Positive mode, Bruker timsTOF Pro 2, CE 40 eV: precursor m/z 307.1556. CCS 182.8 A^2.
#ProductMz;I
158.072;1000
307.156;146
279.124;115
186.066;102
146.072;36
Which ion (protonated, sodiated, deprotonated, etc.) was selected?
[M+H]+
Molecular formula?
C18H18N4O
Label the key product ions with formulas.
279.124 C16H15N4O+; 186.066 C10H8N3O+; 158.072 C9H8N3+; 146.072 C8H8N3+
What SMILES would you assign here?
CCN(C(=O)Cn1nccc1-c1ccncc1)c1ccccc1
